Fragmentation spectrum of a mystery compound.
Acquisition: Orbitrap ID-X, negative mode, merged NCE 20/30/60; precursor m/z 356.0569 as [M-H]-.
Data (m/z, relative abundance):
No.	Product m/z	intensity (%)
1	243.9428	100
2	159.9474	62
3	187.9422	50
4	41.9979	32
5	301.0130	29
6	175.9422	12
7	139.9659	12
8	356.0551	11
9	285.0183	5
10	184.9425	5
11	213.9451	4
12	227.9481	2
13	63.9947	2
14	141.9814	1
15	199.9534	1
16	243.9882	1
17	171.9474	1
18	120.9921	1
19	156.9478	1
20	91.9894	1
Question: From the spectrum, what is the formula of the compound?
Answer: C15H17Cl2N3O3
Question: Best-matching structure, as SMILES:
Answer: c1c(C(=O)Nc2nonc2CC)cc(Cl)c(OCCCC)c1Cl
Question: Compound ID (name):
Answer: 4-butoxy-3,5-dichloro-N-(4-ethyl-1,2,5-oxadiazol-3-yl)benzamide
